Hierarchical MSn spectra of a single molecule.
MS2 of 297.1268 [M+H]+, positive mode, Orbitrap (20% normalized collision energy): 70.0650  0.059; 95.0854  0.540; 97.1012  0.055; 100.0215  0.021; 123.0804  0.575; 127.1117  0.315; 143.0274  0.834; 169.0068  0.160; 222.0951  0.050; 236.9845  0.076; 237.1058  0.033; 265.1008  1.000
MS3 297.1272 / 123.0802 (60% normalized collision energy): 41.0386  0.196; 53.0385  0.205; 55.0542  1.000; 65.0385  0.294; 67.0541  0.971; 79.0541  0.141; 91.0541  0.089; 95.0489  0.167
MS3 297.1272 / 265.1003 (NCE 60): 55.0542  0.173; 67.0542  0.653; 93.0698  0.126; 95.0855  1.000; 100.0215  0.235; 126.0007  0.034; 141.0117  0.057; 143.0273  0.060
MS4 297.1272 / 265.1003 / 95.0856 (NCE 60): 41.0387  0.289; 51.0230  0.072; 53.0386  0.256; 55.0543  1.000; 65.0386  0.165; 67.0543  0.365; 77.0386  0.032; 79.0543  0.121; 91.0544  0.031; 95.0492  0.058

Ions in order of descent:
C14H21N2O3S+, minus C6H10N2O2S gives C8H11O+
C14H21N2O3S+, minus CH4O gives C13H17N2O2S+, minus C6H6N2O2S gives C7H11+
{"formula": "C14H20N2O3S", "smiles": "C1CCCC(OC)(C(=O)Nc2csc(C(N)=O)c2)CC1"}
